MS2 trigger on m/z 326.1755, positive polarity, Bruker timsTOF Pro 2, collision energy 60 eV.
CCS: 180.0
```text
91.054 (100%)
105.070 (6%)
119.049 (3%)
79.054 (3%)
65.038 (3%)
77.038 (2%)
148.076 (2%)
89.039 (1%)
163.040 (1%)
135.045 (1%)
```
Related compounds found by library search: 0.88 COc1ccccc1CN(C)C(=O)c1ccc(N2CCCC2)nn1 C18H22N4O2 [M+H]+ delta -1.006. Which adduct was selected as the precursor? [M+H]+. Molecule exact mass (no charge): 325.1678. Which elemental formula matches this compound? C20H23NO3. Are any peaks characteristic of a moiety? 91.054 = benzyl/tropylium, 77.038 = phenyl. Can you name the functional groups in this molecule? carboxylic acid, amide, benzene ring. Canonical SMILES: CC(C)C(c1ccccc1)N(C)C(=O)c1cccc(CC(=O)O)c1. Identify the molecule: 2-{3-[methyl(2-methyl-1-phenylpropyl)carbamoyl]phenyl}acetic acid.
